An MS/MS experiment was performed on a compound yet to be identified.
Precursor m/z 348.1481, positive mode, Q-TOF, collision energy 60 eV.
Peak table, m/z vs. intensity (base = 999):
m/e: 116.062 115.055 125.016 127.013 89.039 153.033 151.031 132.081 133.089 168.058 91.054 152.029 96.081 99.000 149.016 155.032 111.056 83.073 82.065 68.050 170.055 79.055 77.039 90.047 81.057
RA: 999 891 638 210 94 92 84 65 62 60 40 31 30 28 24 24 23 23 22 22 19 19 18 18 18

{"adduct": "[M+H]+", "formula": "C18H22ClN3O2", "smiles": "Cc1onc(C)c1CCCNC(=O)NC1CC1c1cccc(Cl)c1"}
